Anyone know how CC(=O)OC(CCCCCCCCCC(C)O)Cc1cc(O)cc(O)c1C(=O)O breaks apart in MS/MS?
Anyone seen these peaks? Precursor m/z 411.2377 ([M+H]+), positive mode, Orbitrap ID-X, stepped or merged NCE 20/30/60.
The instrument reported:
      Mass  INTENSITY
---------------------
   95.0852          4
  149.0595          4
  163.0752          4
  167.0337         12
  177.0546          5
  193.0494          4
  207.0652          5
  217.0861          4
  287.2010          4
  297.1854          7
  315.1958         28
  333.2061        100
